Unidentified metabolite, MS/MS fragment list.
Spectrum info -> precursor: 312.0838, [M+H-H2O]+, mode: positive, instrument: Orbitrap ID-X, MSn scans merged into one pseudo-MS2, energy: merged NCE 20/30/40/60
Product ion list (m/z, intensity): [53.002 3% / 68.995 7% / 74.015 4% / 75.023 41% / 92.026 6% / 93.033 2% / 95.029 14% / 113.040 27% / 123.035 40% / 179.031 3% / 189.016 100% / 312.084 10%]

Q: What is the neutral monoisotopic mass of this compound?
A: 329.0875
Q: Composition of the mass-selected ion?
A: C15H13F3NO3+
Q: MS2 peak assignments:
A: 189.016 C8H4F3O2+; 75.023 C6H3+; 68.995 CF3+
Q: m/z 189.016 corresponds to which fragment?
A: C8H4F3O2+
Q: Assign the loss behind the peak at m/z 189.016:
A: C7H9NO
Q: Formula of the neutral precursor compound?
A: C15H14F3NO4
Q: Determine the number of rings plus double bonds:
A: 8
Q: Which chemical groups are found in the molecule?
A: amide, alcohol, benzene ring, furan, trifluoromethyl
Q: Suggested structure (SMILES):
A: CC(O)(CNC(=O)c1ccc(OC(F)(F)F)cc1)c1ccco1
